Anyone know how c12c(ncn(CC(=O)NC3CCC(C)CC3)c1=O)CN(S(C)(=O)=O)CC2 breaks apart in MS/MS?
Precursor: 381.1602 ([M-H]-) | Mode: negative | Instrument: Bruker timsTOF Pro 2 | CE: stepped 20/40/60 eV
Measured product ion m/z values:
# 30-100%
78.987 [CH3O2S-], 242.061 [C9H12N3O3S-], 381.161 [C17H25N4O4S-]
# 5-30%
63.964 [O2S-], 150.068 [C7H8N3O-], 228.045 [C8H10N3O3S-]
# 0-5%
148.052 [C7H6N3O-]
